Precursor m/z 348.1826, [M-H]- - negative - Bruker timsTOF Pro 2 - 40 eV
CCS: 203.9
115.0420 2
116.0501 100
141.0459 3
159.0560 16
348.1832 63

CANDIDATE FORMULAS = C20H23N5O (-1.1 ppm), C19H27NO5 (+2.7 ppm), C9H25F2N7O5 (+3.9 ppm), C14H27F4NO4 (+6.5 ppm), C16H31NO5S (-6.9 ppm); 29 CHNOPSFCl formulas within 10 ppm
FORMULA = C20H23N5O
FRAGMENTS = 159.0560 C9H7N2O-; 141.0459 C9H5N2-; 116.0501 C8H6N-
SMILES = Cc1cc(N2CCC(NC(=O)c3ccc4[nH]ccc4c3)CC2)nc(C)n1
